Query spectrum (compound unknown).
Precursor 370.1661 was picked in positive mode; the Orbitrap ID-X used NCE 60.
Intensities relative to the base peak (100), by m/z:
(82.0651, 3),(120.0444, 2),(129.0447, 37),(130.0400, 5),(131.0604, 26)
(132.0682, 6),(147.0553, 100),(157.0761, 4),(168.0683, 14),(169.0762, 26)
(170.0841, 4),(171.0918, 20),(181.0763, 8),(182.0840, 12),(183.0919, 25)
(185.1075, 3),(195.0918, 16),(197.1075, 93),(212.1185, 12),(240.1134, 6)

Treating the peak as [M+H]+ leaves a neutral of 370.1661 - 1.0073 = 369.1588 Da.
Exam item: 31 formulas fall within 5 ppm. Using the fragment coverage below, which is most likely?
C22H19N5O -0.4 ppm, 100%
C14H23N7O3S +1.4 ppm, 93%
C17H19F4N5 +3.2 ppm, 74%
C19H20FN5O2 -3.5 ppm, 100%
C20H24N3O2P -4.8 ppm, 100%
Coverage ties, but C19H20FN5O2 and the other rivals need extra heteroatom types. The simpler C22H19N5O is right (-0.4 ppm; RDBE 16).
Fragments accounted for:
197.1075 C13H13N2+, loss of C9H7N3O
195.0918 C13H11N2+, loss of C9H9N3O
183.0919 C12H11N2+, loss of C10H9N3O
182.0840 C12H10N2+, loss of C10H10N3O
171.0918 C11H11N2+, loss of C11H9N3O
169.0762 C11H9N2+, loss of C11H11N3O
168.0683 C11H8N2+, loss of C11H12N3O
131.0604 C8H7N2+, loss of C14H13N3O
129.0447 C8H5N2+, loss of C14H15N3O
Likely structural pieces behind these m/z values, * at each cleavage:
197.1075 *CCC(CC*)c1ccc2cccnc2n1
195.0918 *CCC(CC*)c1ccc2cccnc2n1
The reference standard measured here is 2-[1-(quinoxaline-2-carbonyl)piperidin-4-yl]-1,8-naphthyridine, C22H19N5O, O=C(c1cnc2ccccc2n1)N1CCC(c2ccc3cccnc3n2)CC1.
